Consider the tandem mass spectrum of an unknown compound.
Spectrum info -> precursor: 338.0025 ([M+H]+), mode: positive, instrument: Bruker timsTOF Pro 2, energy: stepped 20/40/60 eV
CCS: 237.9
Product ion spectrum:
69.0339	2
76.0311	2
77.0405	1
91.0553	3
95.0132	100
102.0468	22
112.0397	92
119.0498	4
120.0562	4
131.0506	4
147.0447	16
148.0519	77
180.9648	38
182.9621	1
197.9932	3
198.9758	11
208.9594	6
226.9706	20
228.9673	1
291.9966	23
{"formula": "C14H12BrNO4", "smiles": "CC(NC(=O)c1ccco1)(C(=O)O)c1cccc(Br)c1"}
